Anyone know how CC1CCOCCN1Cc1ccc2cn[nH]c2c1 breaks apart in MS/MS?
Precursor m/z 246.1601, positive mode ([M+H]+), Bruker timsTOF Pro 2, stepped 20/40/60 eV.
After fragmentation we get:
{"mz": [246.1595, 131.0607, 116.1073, 104.0502, 103.0542, 77.0385], "rel": [12, 100, 7, 6, 5, 19], "ion": ["C14H20N3O+", "C8H7N2+", "C6H14NO+", "", "", "C6H5+"]}
